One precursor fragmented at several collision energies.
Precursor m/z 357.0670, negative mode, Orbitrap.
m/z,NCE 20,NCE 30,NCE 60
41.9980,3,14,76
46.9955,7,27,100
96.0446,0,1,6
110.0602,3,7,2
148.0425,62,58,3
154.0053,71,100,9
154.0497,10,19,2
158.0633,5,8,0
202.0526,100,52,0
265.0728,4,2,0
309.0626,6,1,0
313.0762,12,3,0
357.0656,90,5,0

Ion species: [M-H]-
Top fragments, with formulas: 313.0762 C14H18ClN2O2S-; 154.0497 C7H8NO3-; 148.0425 C5H10NO2S-; 46.9955 CH3S-; 41.9980 CNO-
So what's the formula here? C15H19ClN2O4S
What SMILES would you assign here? CSCCC(NC(=O)CCNC(=O)c1ccc(Cl)cc1)C(=O)O
